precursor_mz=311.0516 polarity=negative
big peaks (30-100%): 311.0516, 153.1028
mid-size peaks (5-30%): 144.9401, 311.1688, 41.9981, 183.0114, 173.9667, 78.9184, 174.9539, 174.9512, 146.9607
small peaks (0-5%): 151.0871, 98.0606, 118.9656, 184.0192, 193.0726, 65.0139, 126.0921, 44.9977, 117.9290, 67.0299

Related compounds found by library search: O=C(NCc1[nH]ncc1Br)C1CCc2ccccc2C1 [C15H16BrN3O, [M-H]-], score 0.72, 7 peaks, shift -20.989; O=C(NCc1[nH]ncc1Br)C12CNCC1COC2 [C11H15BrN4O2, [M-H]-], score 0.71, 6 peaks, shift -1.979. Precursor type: [M-H]-. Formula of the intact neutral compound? C12H17BrN4O. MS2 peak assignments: 173.9667 C4H5BrN3-, 153.1028 C8H13N2O-, 144.9401 C3H2BrN2-, 78.9184 Br-, 41.9981 CNO-. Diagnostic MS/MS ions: 78.9184 = bromide; 41.9981 = cyanate. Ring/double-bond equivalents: 6. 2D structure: NC1CC2CC(C(=O)NCc3[nH]ncc3Br)CC12. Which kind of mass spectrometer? Orbitrap ID-X. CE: stepped or merged NCE 20/45/60.
